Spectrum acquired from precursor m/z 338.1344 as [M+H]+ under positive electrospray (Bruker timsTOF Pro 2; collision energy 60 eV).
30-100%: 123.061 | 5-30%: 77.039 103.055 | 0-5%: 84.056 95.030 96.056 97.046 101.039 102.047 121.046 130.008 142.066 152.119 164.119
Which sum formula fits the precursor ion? C16H21FN3O2S+. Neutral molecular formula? C16H20FN3O2S. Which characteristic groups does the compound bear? sulfonamide; benzene ring; pyrazole; aryl fluoride. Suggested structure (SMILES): Cc1ccc(CS(=O)(=O)Nc2cc(C3CCCC3)[nH]n2)c(F)c1.
